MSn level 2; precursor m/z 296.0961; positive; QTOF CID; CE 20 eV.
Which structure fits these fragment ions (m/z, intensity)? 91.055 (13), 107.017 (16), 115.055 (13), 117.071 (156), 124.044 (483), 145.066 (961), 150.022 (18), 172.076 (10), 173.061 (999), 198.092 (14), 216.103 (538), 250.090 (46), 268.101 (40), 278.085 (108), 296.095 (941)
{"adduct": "[M+H]+", "formula": "C14H17NO4S", "smiles": "CS(=O)(=O)CCN1C(=O)CC(Cc2ccccc2)C1=O"}
